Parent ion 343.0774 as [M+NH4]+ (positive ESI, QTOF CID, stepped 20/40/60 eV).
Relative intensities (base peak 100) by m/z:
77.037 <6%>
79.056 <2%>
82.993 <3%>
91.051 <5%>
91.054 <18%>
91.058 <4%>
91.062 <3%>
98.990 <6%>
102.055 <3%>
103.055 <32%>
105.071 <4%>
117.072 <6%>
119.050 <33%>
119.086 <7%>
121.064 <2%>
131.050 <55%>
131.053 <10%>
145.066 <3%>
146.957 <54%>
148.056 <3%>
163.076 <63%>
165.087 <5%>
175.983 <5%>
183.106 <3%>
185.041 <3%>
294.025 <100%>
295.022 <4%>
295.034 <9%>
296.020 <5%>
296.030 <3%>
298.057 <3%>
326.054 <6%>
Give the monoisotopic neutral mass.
325.0442
Can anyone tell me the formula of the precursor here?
C14H19N2O4S2+
Annotated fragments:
295.034 C13H13NO3S2+, 294.025 C13H12NO3S2+, 163.076 C10H11O2+, 146.957 C4H3O2S2+, 131.050 C9H7O+, 119.050 C8H7O+, 103.055 C8H7+, 91.054 C7H7+
What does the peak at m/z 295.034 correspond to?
C13H13NO3S2+
Neutral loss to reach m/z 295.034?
CH6NO
Which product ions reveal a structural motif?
91.054 = benzyl/tropylium; 77.037 = phenyl
Candidate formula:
C14H15NO4S2
Degrees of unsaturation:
8
Notes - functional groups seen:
ester; methoxy; sulfonamide; benzene ring; thiophene
What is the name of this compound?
methyl 4-[2-(thiophene-2-sulfonamido)ethyl]benzoate
Best-matching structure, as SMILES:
c1csc(S(=O)(=O)NCCc2ccc(C(=O)OC)cc2)c1
